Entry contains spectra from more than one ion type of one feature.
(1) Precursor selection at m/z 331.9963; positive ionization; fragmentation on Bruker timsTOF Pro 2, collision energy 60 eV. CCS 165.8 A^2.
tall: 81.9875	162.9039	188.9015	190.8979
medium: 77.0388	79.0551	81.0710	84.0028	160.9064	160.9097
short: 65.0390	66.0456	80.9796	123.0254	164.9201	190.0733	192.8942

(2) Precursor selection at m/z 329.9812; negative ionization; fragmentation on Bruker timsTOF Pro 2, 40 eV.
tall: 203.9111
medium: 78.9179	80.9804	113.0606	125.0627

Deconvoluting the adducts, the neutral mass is 330.9890 from 331.9963 as [M+H]+; 330.9885 from 329.9812 as [M-H]-.
- Which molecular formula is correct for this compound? C12H14BrNO3S
- Assign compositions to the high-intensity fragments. from the [M+H]+ precursor, 188.9015 C5H2BrOS+; 84.0028 C4H4S+; 81.9875 C4H2S+; 81.0710 C6H9+; 79.0551 C6H7+
- Propose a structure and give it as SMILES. O=C(NCC(CC1CC1)C(=O)O)c1csc(Br)c1
